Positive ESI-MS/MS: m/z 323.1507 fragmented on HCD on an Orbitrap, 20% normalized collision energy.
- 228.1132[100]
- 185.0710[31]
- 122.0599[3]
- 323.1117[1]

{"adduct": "[M+H]+", "formula": "C18H18N4O2", "fragments": "228.1132 C13H14N3O+, 185.0710 C11H9N2O+", "rdbe": "12"}
